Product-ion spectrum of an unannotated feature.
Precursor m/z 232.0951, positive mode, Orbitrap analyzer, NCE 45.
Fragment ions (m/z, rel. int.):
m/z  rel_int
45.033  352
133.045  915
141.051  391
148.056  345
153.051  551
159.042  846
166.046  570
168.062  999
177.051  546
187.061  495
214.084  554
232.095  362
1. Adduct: [M+H]+
2. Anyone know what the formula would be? C11H12F3NO
3. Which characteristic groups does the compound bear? secondary amine, benzene ring, morpholine, trifluoromethyl
4. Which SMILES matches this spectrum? FC(F)(F)c1cccc(C2CNCCO2)c1
5. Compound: Flumexadol
